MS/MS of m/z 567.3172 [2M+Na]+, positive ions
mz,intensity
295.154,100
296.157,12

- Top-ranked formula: C15H20N4O
- Deduce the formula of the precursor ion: C30H40N8NaO2+
- MS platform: Bruker timsTOF Pro 2
- Collision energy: 20 eV
- CCS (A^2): 250.5
